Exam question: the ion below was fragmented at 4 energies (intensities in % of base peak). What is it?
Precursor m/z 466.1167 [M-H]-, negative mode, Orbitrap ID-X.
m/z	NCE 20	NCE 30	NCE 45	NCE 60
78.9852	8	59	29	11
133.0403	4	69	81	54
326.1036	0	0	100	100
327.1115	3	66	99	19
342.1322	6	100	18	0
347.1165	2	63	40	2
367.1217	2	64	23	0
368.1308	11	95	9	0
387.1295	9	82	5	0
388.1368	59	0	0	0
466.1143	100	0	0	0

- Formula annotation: C20H20F3N5O3S
- SMILES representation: CN(c1cccc(CNc2nc(Nc3ccc(O)cc3)ncc2C(F)(F)F)c1)S(C)(=O)=O
